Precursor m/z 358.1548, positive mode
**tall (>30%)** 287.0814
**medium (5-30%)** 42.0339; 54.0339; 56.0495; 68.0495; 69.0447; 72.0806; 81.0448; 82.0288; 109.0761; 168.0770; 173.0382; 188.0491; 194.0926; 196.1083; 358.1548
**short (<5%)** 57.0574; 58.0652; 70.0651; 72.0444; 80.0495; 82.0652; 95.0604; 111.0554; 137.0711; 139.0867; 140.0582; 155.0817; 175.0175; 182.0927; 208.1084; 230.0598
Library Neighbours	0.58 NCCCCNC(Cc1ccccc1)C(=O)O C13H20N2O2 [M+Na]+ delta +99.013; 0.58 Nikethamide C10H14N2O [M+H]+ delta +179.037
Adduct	[M+H]+
Neutral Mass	357.1471
Candidate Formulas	C12H17F2N9O2 (+0.5 ppm), C13H21FN7O2P (-0.9 ppm), C14H23N5O4S (+1.3 ppm), C14H21ClFN7O (-1.4 ppm), C15H19N9S (-2.5 ppm); 35 CHNOPSFCl formulas within 5 ppm
Formula	C14H23N5O4S
Fragments	287.0814 C10H15N4O4S+; 168.0770 C7H10N3O2+; 72.0806 C4H10N+
Smiles	Cn1c(N2CCC(NS(=O)(=O)N3CCCC3)C2)cc(=O)n(C)c1=O
Instrument	Orbitrap ID-X, MSn scans merged into one pseudo-MS2
Collision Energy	NCE 20/30/40/60 merged
